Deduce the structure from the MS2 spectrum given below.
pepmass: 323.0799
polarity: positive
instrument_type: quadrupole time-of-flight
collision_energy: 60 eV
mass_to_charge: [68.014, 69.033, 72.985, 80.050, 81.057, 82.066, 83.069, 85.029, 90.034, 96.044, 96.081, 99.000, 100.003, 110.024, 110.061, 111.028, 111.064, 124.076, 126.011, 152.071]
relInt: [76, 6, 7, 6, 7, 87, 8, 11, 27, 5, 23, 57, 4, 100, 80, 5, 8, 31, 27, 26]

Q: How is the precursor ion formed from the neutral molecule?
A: [M+H]+
Q: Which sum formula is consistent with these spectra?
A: C15H15ClN2O4
Q: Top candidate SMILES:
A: Cc1oc(C(C)C)nc1C(=O)Nc1cc(Cl)cc(C(=O)O)c1
Q: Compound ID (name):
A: 3-chloro-5-[5-methyl-2-(propan-2-yl)-1,3-oxazole-4-amido]benzoic acid
